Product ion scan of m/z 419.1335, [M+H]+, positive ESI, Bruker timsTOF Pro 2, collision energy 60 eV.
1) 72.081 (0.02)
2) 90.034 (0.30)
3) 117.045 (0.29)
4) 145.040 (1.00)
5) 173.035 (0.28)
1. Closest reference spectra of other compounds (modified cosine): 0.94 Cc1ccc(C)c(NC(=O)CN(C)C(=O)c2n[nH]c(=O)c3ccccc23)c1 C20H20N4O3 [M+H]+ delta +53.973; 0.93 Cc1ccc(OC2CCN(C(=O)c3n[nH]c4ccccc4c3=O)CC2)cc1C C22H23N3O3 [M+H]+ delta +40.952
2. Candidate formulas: C13H17F3N10OS (+0.6 ppm), C16H26Cl2F6O (-0.6 ppm), C13H26N2O11S (+1.2 ppm), C20H17F3N4O3 (+2.3 ppm), C23H24F2OS2 (+6.1 ppm); 213 CHNOPSFCl formulas within 10 ppm
3. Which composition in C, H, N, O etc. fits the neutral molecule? C20H17F3N4O3
4. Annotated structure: CCCN(CC(=O)Nc1ccc(F)c(F)c1F)C(=O)c1n[nH]c(=O)c2ccccc12
